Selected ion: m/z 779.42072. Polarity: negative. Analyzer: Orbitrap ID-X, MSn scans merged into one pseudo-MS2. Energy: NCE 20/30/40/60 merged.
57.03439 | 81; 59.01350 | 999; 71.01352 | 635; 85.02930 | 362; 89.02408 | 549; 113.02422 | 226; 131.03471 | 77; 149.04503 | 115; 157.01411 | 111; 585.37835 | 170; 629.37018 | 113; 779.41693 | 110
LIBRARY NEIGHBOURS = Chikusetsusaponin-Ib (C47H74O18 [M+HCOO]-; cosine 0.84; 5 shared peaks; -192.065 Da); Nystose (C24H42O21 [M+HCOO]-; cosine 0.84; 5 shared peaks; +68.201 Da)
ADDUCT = [M-H]-
FORMULA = C41H64O14
FRAGMENTS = 113.02422 C5H5O3-, 89.02408 C3H5O3-, 85.02930 C4H5O2-, 71.01352 C3H3O2-, 59.01350 C2H3O2-
SMILES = CC1(C)CCC2(C(=O)O)CCC3(C)C(=CCC4C5(C)CCC(OC6OC(C(=O)O)C(OC7OCC(O)C(O)C7O)C(O)C6O)C(C)(C)C5CCC43C)C2C1O
